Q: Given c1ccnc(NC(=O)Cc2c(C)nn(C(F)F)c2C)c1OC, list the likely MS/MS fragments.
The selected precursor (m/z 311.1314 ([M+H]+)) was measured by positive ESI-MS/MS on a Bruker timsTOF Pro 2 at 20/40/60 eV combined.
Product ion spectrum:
311.132, 100; 125.071, 84; 110.048, 68; 109.077, 67; 159.073, 62; 291.126, 48; 137.071, 18; 98.040, 15; 271.119, 14; 187.069, 11; 167.062, 11; 250.099, 11; 230.093, 10; 78.034, 9; 82.053, 8; 215.069, 6
Ion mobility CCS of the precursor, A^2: 165.2
